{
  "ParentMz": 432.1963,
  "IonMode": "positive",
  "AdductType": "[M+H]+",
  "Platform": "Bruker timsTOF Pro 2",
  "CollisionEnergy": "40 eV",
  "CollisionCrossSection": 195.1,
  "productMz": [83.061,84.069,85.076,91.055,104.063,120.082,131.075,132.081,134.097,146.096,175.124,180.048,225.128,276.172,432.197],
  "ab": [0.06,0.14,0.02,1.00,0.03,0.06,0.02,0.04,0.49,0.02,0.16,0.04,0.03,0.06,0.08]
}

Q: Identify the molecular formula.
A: C22H29N3O4S
Q: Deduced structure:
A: COc1ccc(CCNC(C)=O)cc1S(=O)(=O)N1CCN(Cc2ccccc2)CC1
